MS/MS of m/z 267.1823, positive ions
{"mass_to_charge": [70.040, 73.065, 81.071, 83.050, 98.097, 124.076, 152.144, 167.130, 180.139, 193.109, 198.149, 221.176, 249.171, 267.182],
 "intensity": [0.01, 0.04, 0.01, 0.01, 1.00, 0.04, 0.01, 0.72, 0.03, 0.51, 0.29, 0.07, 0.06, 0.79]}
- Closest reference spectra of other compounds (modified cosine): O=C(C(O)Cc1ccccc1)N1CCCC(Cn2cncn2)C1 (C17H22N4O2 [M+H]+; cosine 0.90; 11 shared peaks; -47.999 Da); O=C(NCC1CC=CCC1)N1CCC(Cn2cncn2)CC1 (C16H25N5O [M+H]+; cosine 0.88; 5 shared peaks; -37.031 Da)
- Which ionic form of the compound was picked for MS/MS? [M+H]+
- Composition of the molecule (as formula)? C13H22N4O2
- Precursor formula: C13H23N4O2+
- Translate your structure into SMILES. CC(C)C(O)C(=O)N1CCC(Cn2cncn2)CC1
- Instrument: Bruker timsTOF Pro 2
- Collision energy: 20 eV
- Collision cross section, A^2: 163.6
